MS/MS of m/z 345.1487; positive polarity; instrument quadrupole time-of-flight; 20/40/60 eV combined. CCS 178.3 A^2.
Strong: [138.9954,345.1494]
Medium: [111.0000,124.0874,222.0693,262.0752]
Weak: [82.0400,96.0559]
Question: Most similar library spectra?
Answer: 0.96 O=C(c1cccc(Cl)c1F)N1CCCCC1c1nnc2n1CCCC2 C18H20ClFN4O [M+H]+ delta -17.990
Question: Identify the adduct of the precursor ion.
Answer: [M+H]+
Question: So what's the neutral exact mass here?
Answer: 344.1404
Question: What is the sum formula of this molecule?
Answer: C18H21ClN4O
Question: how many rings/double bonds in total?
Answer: 10
Question: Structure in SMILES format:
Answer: c1(C2CCCCN2C(=O)c2ccccc2Cl)nnc2n1CCCC2
Question: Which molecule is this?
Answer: 1-(2-chlorobenzoyl)-2-{5H,6H,7H,8H-[1,2,4]triazolo[4,3-a]pyridin-3-yl}piperidine
